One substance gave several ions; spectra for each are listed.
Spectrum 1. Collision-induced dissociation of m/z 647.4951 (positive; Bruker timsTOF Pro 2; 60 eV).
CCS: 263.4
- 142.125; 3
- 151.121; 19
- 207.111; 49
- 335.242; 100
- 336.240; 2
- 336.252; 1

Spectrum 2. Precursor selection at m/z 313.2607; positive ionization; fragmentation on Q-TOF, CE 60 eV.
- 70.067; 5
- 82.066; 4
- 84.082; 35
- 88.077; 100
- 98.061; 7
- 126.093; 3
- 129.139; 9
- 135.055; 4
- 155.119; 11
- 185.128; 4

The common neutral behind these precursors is 312.2529 from 647.4951 as [2M+Na]+, 312.2534 from 313.2607 as [M+H]+.
Q: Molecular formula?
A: C16H32N4O2
Q: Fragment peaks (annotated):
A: from the [2M+Na]+ precursor, 335.242 C16H32N4NaO2+; 207.111 C9H16N2NaO2+; 151.121 C7H16N2Na+
Q: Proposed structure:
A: CN(C)CC1CCN(C(=O)NCC(C)(C)N2CCOCC2)C1
Q: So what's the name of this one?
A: 3-[(dimethylamino)methyl]-N-[2-methyl-2-(morpholin-4-yl)propyl]pyrrolidine-1-carboxamide
